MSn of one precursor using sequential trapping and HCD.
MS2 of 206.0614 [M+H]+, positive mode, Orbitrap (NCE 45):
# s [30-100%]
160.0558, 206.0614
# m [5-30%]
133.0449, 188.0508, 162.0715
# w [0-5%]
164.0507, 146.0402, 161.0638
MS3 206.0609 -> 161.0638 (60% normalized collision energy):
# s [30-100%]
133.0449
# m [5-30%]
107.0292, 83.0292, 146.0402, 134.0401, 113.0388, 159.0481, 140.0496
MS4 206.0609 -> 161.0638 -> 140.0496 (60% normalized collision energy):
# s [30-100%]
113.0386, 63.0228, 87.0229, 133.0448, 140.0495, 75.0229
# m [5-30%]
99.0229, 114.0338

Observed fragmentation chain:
C11H9FNO2+ -(CHO2)-> C10H8FN+ -(FH2)-> C10H6N+
Formula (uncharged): C11H8FNO2
Assigned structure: Cc1nc2cc(F)ccc2cc1C(=O)O
